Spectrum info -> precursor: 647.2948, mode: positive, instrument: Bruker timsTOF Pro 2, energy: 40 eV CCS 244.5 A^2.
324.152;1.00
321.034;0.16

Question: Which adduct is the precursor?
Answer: [2M+H]+
Question: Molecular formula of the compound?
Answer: C19H18FN3O
Question: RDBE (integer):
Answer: 12
